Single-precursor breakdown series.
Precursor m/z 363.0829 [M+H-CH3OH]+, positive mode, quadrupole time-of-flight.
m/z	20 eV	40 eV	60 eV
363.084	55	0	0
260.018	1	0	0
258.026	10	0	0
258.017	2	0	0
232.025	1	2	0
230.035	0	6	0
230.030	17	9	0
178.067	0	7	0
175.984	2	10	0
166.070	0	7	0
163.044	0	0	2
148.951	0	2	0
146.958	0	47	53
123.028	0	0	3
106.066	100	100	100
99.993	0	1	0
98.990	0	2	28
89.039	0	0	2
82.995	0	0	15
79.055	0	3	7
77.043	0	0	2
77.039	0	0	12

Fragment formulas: 230.030 C9H12NO2S2+, 146.958 C4H3O2S2+, 106.066 C7H8N+, 82.995 C4H3S+, 77.039 C6H5+
Formula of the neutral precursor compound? C18H22N2O4S2
What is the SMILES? COCc1ccc(NC(=O)C2CCCN(S(=O)(=O)c3cccs3)C2)cc1
